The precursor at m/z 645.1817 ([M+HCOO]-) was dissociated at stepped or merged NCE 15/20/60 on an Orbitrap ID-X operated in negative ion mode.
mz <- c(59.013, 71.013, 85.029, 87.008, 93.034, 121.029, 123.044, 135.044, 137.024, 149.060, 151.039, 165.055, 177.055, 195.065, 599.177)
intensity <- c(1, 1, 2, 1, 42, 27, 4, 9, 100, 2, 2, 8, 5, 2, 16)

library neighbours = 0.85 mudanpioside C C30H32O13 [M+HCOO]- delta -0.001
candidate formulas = C30H37ClF3O3PS (-1.1 ppm), C30H32O13 (-1.3 ppm), C29H31Cl2F5N4 (-1.8 ppm); 421 CHNOPSFCl formulas within 5 ppm
formula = C30H32O13
fragments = 137.024 C7H5O3-, 121.029 C7H5O2-, 93.034 C6H5O-
class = Prenol lipids
smiles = C12OC3(O)CC(C)(O1)C1(OC4OC(COC(=O)c5ccccc5)C(O)C(O)C4O)CC3C21COC(=O)c1ccc(O)cc1
name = Benzoyloxypaeoniflorin
main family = Paeoniaceae
